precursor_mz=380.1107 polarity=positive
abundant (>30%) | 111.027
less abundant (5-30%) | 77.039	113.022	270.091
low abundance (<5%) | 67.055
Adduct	[M+H]+
Formula	C17H21N3O3S2
Fragments	270.091 C11H16N3O3S+; 111.027 C6H7S+; 77.039 C6H5+
Rdbe	9
Smiles	CC(c1cccs1)N(C)CC(=O)N1CCc2cc(S(N)(=O)=O)ccc21
Instrument	Bruker timsTOF Pro 2
Collision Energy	stepped 20/40/60 eV
Ccs	195.2
